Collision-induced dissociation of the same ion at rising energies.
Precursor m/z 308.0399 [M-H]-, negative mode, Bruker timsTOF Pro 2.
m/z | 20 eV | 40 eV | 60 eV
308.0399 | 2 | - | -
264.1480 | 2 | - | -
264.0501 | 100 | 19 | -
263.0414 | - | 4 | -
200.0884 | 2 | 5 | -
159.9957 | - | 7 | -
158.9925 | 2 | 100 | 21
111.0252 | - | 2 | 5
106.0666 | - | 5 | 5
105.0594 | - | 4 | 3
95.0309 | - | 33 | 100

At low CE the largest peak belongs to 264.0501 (C13H11FNO2S-); by high CE, 95.0309 (C6H4F-) is largest.
Q: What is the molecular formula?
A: C14H12FNO4S
Q: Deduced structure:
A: c1cc(F)ccc1S(=O)(=O)Nc1cccc(CC(=O)O)c1
Q: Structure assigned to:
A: 2-[3-(4-fluorobenzenesulfonamido)phenyl]acetic acid
